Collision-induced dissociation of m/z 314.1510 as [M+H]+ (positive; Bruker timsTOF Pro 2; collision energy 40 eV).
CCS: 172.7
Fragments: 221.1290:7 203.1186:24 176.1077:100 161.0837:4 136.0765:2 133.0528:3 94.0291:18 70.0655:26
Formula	C17H19N3O3
Groups	amide, lactam, methoxy, benzene ring
Smiles	COc1ccccc1N1CCCC(NC(=O)c2ccc[nH]2)C1=O
